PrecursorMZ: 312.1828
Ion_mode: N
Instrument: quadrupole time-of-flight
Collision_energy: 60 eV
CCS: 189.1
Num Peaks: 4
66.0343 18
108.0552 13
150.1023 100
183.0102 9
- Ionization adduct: [M-H]-
- Determine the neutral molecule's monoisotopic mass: 313.1903
- What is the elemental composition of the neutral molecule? C17H23N5O
- Assign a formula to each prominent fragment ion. 150.1023 C8H12N3-, 108.0552 C5H6N3-, 66.0343 C4H4N-
- Please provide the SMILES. Cc1cc(N2CCN(C(=O)c3ccc[nH]3)CC2)nc(C(C)C)n1
- Name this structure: 4-methyl-2-(propan-2-yl)-6-[4-(1H-pyrrole-2-carbonyl)piperazin-1-yl]pyrimidine
